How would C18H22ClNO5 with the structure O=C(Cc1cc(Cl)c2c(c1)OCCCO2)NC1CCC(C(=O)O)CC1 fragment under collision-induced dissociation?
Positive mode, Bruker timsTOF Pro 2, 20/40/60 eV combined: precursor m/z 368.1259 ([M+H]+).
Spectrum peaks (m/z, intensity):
| m/z | rel. int. |
|---|---|
| 368.1272 | 999 |
| 126.0920 | 948 |
| 197.0371 | 765 |
| 169.0057 | 258 |
| 242.0584 | 183 |
| 81.0705 | 176 |
| 144.1026 | 163 |
| 157.0056 | 51 |
